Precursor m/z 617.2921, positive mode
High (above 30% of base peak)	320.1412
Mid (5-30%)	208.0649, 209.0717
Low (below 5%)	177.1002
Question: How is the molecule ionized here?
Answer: [2M+Na]+
Question: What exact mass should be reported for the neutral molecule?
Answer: 297.1511
Question: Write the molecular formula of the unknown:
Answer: C14H23N3O2S
Question: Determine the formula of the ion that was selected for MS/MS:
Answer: C28H46N6NaO4S2+
Question: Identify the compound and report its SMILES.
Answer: COCCn1c(SC(C)C(=O)NC2CC2)nc(C)c1C
Question: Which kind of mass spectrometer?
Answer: Bruker timsTOF Pro 2
Question: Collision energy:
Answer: stepped 20/40/60 eV
Question: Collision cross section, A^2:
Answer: 239.1
